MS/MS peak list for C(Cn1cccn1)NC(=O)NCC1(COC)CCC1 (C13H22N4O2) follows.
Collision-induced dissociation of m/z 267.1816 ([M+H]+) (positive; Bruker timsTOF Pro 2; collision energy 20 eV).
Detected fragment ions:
{"moz": [138.067, 112.087, 199.145, 130.123, 81.071, 267.183, 87.056, 95.061], "RelativeIntensity": [100, 86, 49, 42, 14, 7, 6, 4], "annotation": ["C6H8N3O+", "C5H10N3+", "C10H19N2O2+", "C7H16NO+", "C6H9+", "C13H23N4O2+", "C3H7N2O+", "C5H7N2+"]}
CCS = 164.3
